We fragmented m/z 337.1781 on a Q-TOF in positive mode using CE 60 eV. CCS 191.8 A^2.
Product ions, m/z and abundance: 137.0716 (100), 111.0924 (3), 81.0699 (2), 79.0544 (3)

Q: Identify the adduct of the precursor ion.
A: [M+H]+
Q: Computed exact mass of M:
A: 336.1699
Q: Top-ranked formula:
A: C18H20N6O
Q: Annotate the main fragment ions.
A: 137.0716 C7H9N2O+, 111.0924 C6H11N2+, 79.0544 C6H7+
Q: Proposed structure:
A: Cc1nn(C)c(C)c1C(=O)Nc1cccc(-c2nc(C3CC3)n[nH]2)c1
Q: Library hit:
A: N-[3-(3-cyclopropyl-1H-1,2,4-triazol-5-yl)phenyl]-1,3,5-trimethyl-1H-pyrazole-4-carboxamide
